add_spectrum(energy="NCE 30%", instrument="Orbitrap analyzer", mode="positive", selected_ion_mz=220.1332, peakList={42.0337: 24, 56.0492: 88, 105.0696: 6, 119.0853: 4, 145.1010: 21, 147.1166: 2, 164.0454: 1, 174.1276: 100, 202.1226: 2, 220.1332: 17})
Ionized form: [M+H]+. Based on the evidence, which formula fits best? C13H17NO2. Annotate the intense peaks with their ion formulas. 174.1276 C12H16N+, 145.1010 C11H13+, 105.0696 C8H9+, 56.0492 C3H6N+, 42.0337 C2H4N+. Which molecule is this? 4-(4-methylphenyl)piperidine-4-carboxylic acid. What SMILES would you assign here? Cc1ccc(C2(C(=O)O)CCNCC2)cc1.
